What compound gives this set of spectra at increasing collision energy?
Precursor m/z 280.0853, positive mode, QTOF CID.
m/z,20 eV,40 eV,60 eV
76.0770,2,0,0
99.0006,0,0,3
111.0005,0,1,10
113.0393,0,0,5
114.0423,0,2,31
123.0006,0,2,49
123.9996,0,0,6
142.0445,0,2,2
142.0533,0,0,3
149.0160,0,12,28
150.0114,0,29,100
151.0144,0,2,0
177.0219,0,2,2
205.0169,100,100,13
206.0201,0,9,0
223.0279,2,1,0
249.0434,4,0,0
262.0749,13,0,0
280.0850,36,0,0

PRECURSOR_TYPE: [M+H]+. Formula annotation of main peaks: 262.0749 C13H13ClN3O+, 205.0169 C10H6ClN2O+. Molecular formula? C13H14ClN3O2. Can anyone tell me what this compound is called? 5-(2-chlorophenyl)-N-(2-hydroxyethyl)-N-methyl-1H-pyrazole-3-carboxamide. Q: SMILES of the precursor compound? CN(CCO)C(=O)c1cc(-c2ccccc2Cl)[nH]n1.
